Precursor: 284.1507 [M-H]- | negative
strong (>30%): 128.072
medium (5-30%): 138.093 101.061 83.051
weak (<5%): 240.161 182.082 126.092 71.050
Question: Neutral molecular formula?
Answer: C14H23NO5
Question: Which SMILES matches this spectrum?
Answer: O=C(O)C1CCCN(C(=O)CCOCC2CCCO2)C1
Question: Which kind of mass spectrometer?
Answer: Bruker timsTOF Pro 2
Question: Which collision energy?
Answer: 40 eV
Question: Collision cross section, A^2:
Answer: 167.3
